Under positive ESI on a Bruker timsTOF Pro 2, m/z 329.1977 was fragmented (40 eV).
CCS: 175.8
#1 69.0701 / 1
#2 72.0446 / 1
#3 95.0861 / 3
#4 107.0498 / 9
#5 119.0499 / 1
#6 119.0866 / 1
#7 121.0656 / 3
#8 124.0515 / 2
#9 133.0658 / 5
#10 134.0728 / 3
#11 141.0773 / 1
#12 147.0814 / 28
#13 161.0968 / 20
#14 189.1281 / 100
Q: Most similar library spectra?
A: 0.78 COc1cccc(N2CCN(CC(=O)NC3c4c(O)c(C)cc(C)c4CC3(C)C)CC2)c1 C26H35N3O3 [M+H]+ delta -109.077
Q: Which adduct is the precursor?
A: [M+H]+
Q: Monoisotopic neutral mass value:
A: 328.1899
Q: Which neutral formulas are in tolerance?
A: C18H24N4O2 (+1.5 ppm), C17H29ClN2O2 (-4.1 ppm), C15H28N4O2S (-8.8 ppm), C18H29FO2S (+9.7 ppm); 30 CHNOPSFCl formulas within 10 ppm
Q: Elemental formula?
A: C18H24N4O2
Q: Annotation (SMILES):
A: CCC(NC(=O)CCn1cncn1)c1ccc2c(c1)CC(C)(C)O2
